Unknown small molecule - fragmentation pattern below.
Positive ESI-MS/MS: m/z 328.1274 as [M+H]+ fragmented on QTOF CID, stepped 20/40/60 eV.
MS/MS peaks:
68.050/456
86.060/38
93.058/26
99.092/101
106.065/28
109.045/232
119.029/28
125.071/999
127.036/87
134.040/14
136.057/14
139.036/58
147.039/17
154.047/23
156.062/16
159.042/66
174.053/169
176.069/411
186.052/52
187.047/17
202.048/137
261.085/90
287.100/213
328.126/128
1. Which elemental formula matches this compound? C15H16F3N3O2
2. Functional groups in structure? amide; nitrile; benzene ring; trifluoromethyl
3. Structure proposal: CC(CC#N)N(C)C(=O)C(=O)Nc1cccc(CC(F)(F)F)c1
